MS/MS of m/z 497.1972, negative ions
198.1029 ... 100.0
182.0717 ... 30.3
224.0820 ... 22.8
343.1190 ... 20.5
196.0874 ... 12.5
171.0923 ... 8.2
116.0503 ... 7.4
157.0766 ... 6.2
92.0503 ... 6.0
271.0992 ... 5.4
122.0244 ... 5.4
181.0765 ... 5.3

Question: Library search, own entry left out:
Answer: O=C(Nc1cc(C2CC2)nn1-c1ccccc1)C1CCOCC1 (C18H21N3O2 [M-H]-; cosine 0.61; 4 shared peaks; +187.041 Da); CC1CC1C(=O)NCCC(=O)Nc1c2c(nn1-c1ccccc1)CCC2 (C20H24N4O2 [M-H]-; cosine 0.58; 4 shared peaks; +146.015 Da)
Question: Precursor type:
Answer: [M-H]-
Question: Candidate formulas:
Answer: C21H40Cl2F3O3P (+0.1 ppm), C28H31FO7 (-1.8 ppm), C32H26N4O2 (-2.2 ppm); 160 CHNOPSFCl formulas within 5 ppm
Question: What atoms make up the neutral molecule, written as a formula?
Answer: C32H26N4O2
Question: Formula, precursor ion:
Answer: C32H25N4O2-
Question: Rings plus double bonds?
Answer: 22
Question: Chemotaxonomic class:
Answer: Benzenoids > Benzene and substituted derivatives > Anilides
Question: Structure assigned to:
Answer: Conivaptan
Question: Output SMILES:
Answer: Cc1nc2c([nH]1)CCN(C(=O)c1ccc(NC(=O)c3ccccc3-c3ccccc3)cc1)c1ccccc1-2
Question: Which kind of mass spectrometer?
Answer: Orbitrap ID-X
Question: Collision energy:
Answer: 60% (normalized)
